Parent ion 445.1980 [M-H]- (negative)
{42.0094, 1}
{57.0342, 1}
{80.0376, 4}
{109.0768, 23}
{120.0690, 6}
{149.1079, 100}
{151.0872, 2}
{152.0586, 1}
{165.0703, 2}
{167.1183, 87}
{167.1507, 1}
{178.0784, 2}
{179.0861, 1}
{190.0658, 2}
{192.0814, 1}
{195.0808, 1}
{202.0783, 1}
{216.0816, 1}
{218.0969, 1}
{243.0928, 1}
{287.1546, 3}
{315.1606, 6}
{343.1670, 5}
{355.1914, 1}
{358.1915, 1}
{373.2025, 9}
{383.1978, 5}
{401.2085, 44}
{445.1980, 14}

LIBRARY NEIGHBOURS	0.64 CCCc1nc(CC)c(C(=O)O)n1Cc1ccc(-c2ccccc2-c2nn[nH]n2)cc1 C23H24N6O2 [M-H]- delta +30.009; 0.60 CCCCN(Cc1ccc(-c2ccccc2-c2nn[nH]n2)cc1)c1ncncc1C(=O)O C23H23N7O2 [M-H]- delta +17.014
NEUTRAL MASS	446.2066
FORMULA	C24H26N6O3
CLASS	Biphenyls and derivatives
SMILES	CCCc1nc(C(C)(C)O)c(C(=O)O)n1Cc1ccc(-c2ccccc2-c2nn[nH]n2)cc1
NAME	Olmesartan
INSTRUMENT	Orbitrap ID-X
COLLISION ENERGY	NCE 20/30/60 merged
